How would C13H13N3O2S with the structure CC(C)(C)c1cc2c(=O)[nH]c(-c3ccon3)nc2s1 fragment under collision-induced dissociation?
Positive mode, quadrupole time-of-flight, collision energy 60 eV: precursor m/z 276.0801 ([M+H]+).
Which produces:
mz,intensity,formula
260.0498,64,C12H10N3O2S+
232.0543,44,C11H10N3OS+
218.0392,45,C10H8N3OS+
217.0394,63,
191.0282,100,C9H7N2OS+
178.0331,52,C9H8NOS+
177.0126,50,
175.0331,39,C9H7N2S+
166.0329,39,
164.0171,52,
163.0360,46,
149.0194,46,
147.0018,52,
137.0301,44,
136.0226,59,
122.0065,46,
